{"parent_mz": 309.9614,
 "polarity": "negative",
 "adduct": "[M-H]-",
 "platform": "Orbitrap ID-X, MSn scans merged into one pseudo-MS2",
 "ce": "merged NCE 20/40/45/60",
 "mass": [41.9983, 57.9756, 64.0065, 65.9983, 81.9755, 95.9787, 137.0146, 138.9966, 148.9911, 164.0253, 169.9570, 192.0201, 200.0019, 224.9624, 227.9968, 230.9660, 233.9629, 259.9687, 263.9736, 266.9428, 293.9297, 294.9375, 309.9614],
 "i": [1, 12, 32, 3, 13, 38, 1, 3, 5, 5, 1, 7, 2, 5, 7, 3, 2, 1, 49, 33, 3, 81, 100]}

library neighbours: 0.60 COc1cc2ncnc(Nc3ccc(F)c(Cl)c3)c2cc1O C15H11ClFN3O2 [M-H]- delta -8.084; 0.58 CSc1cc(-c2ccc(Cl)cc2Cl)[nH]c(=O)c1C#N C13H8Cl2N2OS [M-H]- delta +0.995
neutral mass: 310.9687
formula: C12H7Cl2N3OS
fragments: 294.9375 C11H3Cl2N3OS-, 293.9297 C11H2Cl2N3OS-, 263.9736 C11H4Cl2N3O-, 227.9968 C11H3ClN3O-, 192.0201 C11H2N3O-
neutral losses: CH3 (a methyl radical) to 294.9375
groups: nitrile; thioether; benzene ring; pyrimidine; aryl chloride
smiles: CSc1nc(-c2ccc(Cl)cc2Cl)[nH]c(=O)c1C#N
